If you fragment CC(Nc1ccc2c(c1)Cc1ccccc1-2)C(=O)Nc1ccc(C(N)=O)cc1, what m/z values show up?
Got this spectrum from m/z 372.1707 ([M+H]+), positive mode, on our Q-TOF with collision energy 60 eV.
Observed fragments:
{153.070, 94} (C12H9+)
{165.071, 490} (C13H9+)
{166.078, 611} (C13H10+)
{179.086, 89} (C14H11+)
{180.081, 999} (C13H10N+)
{181.089, 432} (C13H11N+)
{190.078, 50} (C15H10+)
{191.086, 133} (C15H11+)
{193.089, 130} (C14H11N+)
{206.097, 95} (C15H12N+)
{207.105, 119} (C15H13N+)
{208.113, 418} (C15H14N+)
CCS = 204.7
